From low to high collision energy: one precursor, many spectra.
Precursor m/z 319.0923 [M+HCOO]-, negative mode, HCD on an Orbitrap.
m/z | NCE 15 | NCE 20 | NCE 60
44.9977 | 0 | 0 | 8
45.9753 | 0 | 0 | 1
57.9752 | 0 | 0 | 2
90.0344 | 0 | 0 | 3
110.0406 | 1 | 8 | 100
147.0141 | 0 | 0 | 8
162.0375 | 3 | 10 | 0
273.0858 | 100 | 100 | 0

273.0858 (C15H14FN2S-) dominates at low energy and 110.0406 (C6H5FN-) at high energy.
FRAGMENTS	273.0858 C15H14FN2S-; 110.0406 C6H5FN-
FORMULA	C15H15FN2S
NAME	N-(4-fluorophenyl)-N'-(1-phenylethyl)thiourea
SMILES	CC(NC(=S)Nc1ccc(F)cc1)c1ccccc1
